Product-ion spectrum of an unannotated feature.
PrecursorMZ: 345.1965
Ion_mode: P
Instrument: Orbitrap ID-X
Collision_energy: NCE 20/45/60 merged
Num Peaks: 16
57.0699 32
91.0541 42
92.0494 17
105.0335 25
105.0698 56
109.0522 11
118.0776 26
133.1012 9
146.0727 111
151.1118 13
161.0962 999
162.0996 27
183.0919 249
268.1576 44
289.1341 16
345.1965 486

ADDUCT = [M+H]+
FORMULA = C23H24N2O
SMILES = CC(C)(C)c1ccc(C(=O)Nc2ccc(Nc3ccccc3)cc2)cc1
